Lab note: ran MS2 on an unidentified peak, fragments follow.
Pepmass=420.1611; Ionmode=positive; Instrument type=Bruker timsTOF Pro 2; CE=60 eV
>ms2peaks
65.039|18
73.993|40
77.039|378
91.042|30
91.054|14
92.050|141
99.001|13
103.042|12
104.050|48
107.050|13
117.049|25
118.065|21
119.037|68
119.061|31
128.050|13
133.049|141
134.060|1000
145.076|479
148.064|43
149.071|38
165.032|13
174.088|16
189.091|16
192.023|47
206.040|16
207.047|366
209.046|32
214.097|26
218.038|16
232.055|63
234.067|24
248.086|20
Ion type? [M+H]+. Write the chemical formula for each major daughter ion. 232.055 C11H10N3OS+, 77.039 C6H5+. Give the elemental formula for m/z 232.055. C11H10N3OS+. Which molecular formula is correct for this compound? C21H21N7OS. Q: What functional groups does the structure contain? methoxy; thioether; benzene ring. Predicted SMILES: C=CCn1c(SC(C)c2nnnn2-c2ccccc2)nnc1-c1ccc(OC)cc1.
